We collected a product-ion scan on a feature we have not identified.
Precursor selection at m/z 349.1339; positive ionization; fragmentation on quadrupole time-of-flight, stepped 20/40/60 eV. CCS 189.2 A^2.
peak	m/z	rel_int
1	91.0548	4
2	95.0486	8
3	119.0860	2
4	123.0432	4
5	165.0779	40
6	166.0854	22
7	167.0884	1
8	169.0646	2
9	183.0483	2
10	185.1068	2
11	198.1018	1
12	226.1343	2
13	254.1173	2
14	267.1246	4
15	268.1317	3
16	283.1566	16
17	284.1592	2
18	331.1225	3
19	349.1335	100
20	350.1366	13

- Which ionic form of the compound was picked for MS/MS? [M+H]+
- Deduce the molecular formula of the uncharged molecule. C16H20N4O3S
- Substructure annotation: lactam, aniline nitrogen, sulfonamide, benzene ring, pyrazole
- Candidate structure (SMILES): CCCc1ccc(S(=O)(=O)Nc2cc3n(n2)CCN(C)C3=O)cc1
